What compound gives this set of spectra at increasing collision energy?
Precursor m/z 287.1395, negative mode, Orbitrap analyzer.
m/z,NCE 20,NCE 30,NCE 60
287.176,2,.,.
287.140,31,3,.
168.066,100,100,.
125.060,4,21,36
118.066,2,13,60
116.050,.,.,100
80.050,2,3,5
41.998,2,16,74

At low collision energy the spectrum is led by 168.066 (C8H10NO3-); at high energy, 116.050 (C8H6N-) takes over.
Q: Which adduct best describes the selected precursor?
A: [M-H]-
Q: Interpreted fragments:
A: 168.066 C8H10NO3-, 125.060 C7H9O2-, 118.066 C8H8N-, 116.050 C8H6N-, 41.998 CNO-
Q: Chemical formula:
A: C16H20N2O3
Q: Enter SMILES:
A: O=C(NC1(C(=O)O)CCCCC1)N1CCc2ccccc21
